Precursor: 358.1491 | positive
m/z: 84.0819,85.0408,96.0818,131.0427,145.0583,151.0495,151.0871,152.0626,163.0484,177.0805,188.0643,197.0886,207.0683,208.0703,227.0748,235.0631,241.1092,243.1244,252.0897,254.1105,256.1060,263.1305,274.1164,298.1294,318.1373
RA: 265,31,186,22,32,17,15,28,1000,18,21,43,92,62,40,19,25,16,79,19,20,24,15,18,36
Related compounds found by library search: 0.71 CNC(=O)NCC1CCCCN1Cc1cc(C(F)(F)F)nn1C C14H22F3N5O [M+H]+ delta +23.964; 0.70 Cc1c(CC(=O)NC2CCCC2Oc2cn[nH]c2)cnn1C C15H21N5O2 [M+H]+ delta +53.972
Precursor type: [M+H]+
Monoisotopic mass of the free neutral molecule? 357.1413
Candidate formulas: C15H18F3N5O2 (+1.6 ppm), C17H19N5O4 (-5.3 ppm), C15H24N3O5P (-9.9 ppm); 67 CHNOPSFCl formulas within 10 ppm
Formula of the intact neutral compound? C15H18F3N5O2
Peak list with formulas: 318.1373 C15H17FN5O2+; 208.0703 C7H9F3N3O+; 163.0484 C6H6F3N2+; 96.0818 C6H10N+; 85.0408 C3H5N2O+; 84.0819 C5H10N+
Functional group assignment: amide; pyrazole; trifluoromethyl
Which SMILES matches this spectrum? Cc1cn(CC(=O)NC2CCCC2Oc2cn[nH]c2)nc1C(F)(F)F
Name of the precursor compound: 2-[4-methyl-3-(trifluoromethyl)-1H-pyrazol-1-yl]-N-[(1S,2R)-2-(1H-pyrazol-4-yloxy)cyclopentyl]acetamide
MS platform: Bruker timsTOF Pro 2
Collision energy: 40 eV
CCS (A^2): 174.6
